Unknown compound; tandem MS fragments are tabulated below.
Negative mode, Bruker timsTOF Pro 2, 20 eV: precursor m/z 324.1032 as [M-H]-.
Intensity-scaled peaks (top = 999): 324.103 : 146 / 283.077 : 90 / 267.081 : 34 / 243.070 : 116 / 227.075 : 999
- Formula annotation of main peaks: 227.075 C11H15O3S-
- Neutral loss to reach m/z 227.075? C3H3N3O
- Formula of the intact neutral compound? C14H19N3O4S
- Ring/double-bond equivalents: 7
- Translate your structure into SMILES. COc1cc(C(C)C)c(S(=O)(=O)Nc2nonc2C)cc1C
- Library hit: 4-methoxy-5-methyl-N-(4-methyl-1,2,5-oxadiazol-3-yl)-2-(propan-2-yl)benzene-1-sulfonamide
